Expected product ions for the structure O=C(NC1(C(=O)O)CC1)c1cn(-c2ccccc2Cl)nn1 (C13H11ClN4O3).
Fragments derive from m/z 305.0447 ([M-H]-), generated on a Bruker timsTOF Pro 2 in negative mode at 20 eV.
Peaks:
strong (>30%): 124.0409 233.0484
medium (5-30%): 110.0244 [C5H4NO2-] 126.0155 150.0116 150.0209 197.0722 205.0171
